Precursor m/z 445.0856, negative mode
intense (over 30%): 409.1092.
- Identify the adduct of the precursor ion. [M+Cl]-
- Assigned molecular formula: C19H18N6O3S
- What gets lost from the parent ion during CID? ClH (hydrogen chloride) to 409.1092
- Note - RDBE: 14
- Enter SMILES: NC(=O)CCNC(=O)c1ccc(NC(=O)c2csc(Nc3ccccn3)n2)cc1
- Instrument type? Orbitrap ID-X
- Energy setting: NCE 15
